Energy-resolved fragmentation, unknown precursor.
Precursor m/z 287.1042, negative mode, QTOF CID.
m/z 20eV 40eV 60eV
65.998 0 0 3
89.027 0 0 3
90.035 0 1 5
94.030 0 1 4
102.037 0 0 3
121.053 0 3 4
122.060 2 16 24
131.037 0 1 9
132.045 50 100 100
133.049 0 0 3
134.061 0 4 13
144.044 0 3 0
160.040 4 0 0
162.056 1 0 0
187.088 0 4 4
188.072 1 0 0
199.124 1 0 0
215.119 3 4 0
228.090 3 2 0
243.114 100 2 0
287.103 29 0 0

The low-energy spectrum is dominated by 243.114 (C14H15N2O2-), the high-energy spectrum by 132.045 (C8H6NO-).
- What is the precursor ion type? [M-H]-
- Main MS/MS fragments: 243.114 C14H15N2O2-, 134.061 C8H8NO-, 132.045 C8H6NO-, 122.060 C7H8NO-
- Neutral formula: C15H16N2O4
- Structure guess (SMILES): Cc1ccc2oc(C(=O)N3CCCCC3C(=O)O)cc2n1
